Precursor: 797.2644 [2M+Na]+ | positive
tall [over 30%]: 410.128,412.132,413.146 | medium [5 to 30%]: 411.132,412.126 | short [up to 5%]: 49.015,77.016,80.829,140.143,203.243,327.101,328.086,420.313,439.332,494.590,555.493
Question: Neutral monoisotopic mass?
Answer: 387.1383
Question: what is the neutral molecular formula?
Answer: C17H26ClN3O3S
Question: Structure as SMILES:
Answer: Cc1cccc(Cl)c1N1CCN(S(=O)(=O)N(C)C2CCOCC2)CC1
Question: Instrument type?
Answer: Bruker timsTOF Pro 2
Question: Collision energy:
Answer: 20 eV
Question: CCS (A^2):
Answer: 274.6
